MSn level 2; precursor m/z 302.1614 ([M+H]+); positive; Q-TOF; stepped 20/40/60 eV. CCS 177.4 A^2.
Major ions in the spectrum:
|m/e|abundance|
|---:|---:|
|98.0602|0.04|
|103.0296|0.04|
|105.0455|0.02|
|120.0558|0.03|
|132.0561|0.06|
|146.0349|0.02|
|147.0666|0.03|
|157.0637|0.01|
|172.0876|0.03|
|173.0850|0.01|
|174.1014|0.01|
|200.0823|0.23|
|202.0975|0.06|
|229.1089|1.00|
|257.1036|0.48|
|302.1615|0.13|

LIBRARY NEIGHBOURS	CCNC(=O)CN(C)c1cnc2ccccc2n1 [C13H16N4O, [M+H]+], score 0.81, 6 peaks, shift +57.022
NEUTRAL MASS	301.1539
FORMULA	C15H19N5O2
SMILES	CCNC(=O)CNc1ccc(-c2nc(C)c(C)c(=O)[nH]2)cn1
NAME	2-{[5-(4,5-dimethyl-6-oxo-1,6-dihydropyrimidin-2-yl)pyridin-2-yl]amino}-N-ethylacetamide
